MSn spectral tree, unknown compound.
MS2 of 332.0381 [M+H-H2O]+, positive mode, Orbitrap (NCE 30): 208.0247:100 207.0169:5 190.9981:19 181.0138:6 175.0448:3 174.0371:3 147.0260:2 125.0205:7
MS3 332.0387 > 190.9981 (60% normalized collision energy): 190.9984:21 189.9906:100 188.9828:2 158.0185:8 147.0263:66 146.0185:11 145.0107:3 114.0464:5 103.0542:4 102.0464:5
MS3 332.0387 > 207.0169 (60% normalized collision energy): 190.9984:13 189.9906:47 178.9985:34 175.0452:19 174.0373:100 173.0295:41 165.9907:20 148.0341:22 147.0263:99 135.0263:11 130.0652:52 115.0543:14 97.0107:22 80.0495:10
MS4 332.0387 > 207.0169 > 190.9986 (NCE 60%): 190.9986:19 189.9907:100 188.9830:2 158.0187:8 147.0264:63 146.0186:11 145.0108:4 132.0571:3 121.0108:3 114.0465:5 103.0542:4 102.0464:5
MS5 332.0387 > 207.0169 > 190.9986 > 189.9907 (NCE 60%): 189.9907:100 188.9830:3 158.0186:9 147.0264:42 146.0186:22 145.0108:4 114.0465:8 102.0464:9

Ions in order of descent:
C14H13F3NOS2+ -(C4H6F3NO)-> C10H7S2+
C14H13F3NOS2+ -(C4H4F3O)-> C10H9NS2+ -(H2N)-> C10H7S2+ -(H)-> C10H6S2+
FORMULA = C14H14F3NO2S2
SMILES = O=C(CCC(F)(F)F)NCC(O)c1ccc(-c2ccsc2)s1
